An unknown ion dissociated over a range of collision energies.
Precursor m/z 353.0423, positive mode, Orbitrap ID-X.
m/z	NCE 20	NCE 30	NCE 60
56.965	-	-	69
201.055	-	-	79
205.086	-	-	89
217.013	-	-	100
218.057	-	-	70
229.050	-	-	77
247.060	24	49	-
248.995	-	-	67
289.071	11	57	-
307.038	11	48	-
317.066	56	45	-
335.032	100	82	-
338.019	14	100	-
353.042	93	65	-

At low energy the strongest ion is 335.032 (C16H12ClO6+), but at high energy 217.013 (C11H5O5+) outgrows it.
How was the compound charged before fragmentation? [M+H]+
Which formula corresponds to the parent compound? C16H13ClO7
Class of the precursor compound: Isocoumarins and derivatives
Natural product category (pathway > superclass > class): Shikimates and Phenylpropanoids > Coumarins
Elucidated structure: COC1=C(Cl)C(C)(O)c2c(oc(=O)c3c(O)cc(OC)cc23)C1=O
Any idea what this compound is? (1R)-2-chloro-1,7-dihydroxy-3,9-dimethoxy-1-methylbenzo[c]chromene-4,6-dione
